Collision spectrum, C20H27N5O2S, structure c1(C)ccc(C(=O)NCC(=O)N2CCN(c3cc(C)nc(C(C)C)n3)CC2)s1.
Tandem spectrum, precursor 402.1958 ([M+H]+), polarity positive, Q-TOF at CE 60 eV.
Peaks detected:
mz:97.011 ab:5; mz:125.006 ab:100; mz:162.103 ab:2; mz:163.110 ab:2; mz:164.118 ab:3; mz:178.134 ab:10; mz:221.176 ab:6
Ion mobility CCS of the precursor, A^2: 189.5
